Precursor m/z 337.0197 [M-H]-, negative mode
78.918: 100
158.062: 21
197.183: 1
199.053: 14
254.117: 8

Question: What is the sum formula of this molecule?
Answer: C14H15BrN2O3
Question: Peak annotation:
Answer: 199.053 C11H7N2O2-, 78.918 Br-
Question: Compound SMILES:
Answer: CC1(NC(=O)c2cc3c(cc2Br)NC(=O)CO3)CCC1
Question: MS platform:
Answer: Bruker timsTOF Pro 2
Question: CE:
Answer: 40 eV
Question: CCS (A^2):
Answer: 177.9
